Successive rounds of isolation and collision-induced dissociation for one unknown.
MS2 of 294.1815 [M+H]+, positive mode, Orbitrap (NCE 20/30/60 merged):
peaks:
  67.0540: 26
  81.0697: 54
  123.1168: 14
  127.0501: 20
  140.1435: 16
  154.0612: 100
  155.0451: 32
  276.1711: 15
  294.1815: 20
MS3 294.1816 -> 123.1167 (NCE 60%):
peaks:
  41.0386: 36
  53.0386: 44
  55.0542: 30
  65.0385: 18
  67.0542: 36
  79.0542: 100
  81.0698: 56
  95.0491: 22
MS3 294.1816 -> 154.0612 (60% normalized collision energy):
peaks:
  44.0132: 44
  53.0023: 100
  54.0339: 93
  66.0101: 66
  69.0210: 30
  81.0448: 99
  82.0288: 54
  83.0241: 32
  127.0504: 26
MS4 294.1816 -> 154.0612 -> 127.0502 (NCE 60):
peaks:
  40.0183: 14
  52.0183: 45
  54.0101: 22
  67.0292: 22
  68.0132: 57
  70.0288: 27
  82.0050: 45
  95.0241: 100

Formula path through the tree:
C15H24N3O3+ -(C6H9N3O3)-> C9H15+
C15H24N3O3+ -(C9H16O)-> C6H8N3O2+ -(CHN)-> C5H7N2O2+
formula	C15H23N3O3
smiles	COc1ccc(C(=O)NC(CCO)C2CCCCC2)nn1
